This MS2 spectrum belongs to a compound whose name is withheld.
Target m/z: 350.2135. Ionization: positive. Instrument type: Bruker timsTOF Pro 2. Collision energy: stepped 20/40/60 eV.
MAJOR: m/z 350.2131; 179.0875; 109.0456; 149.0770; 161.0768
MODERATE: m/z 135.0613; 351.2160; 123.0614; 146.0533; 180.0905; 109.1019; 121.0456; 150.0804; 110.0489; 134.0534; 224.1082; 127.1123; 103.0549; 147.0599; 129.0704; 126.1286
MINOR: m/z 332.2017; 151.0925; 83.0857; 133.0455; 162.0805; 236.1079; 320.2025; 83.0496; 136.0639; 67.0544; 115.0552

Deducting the [M+H]+ adduct from the precursor gives 350.2135 - 1.0073 = 349.2062 Da.
Candidate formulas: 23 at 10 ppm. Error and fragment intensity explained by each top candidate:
C20H28FNO3 +2.6 ppm, 83%
C18H25F2N5 -4.5 ppm, 62%
C14H29FN5O2P +5.5 ppm, 45%
C13H25F2N7O2 +7.0 ppm, 44%
C18H25F2N5 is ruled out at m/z 320.2025, a fragment that C20H28FNO3 explains as C19H27FNO2+.
In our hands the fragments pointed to C20H28FNO3: +2.6 ppm, RDBE 7.
Here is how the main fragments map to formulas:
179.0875 C11H12FO+, loss of C9H17NO2
161.0768 C11H10F+, loss of C9H19NO3
149.0770 C10H10F+, loss of C10H19NO3
135.0613 C9H8F+, loss of C11H21NO3
109.0456 C7H6F+, loss of C13H23NO3; fluorobenzyl
Candidate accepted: CC(C)C1OCCC1CNC(=O)C1(c2cccc(F)c2)CCOCC1, C20H28FNO3.
